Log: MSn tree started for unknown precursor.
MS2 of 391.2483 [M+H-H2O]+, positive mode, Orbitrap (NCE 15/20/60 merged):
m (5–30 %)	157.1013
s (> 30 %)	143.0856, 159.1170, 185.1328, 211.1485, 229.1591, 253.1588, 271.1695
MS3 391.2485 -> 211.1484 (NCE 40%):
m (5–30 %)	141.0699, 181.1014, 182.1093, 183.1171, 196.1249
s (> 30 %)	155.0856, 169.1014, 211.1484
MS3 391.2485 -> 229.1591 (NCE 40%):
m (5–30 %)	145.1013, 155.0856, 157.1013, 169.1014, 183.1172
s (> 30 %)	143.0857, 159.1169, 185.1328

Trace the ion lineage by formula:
C23H35O5+ -(C7H16O5)-> C16H19+
C23H35O5+ -(C7H14O4)-> C16H21O+
1. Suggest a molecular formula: C23H36O6
2. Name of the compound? Mevinic acid
3. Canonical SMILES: CCC(C)C(=O)OC1CCC=C2C=CC(C)C(CCC(O)CC(O)CC(=O)O)C21
